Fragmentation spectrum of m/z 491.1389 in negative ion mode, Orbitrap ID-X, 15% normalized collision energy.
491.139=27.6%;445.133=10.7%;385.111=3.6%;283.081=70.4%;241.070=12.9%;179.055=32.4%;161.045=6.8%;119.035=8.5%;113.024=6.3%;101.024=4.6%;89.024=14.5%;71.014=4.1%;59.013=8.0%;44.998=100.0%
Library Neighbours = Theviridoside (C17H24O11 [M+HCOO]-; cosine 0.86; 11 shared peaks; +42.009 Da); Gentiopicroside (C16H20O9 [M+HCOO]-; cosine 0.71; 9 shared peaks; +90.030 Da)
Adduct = [M+HCOO]-
Candidate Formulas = C11H24ClF5N8OS (+1.0 ppm), C17H25F3O10 (+1.6 ppm), C32H18N2O (-2.7 ppm), C19H26O12 (-3.9 ppm), C12H25ClF5N6O2P (+4.9 ppm); 135 CHNOPSFCl formulas within 5 ppm
Formula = C19H26O12
Fragments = 283.081 C13H15O7-, 241.070 C11H13O6-, 179.055 C6H11O6-, 89.024 C3H5O3-, 44.998 CHO2-
Np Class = Terpenoids > Monoterpenoids > Iridoids monoterpenoids
Smiles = COC(=O)C1=COC(OC2OC(CO)C(O)C(O)C2O)C2C(COC(C)=O)=CC(O)C12
Name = Daphylloside
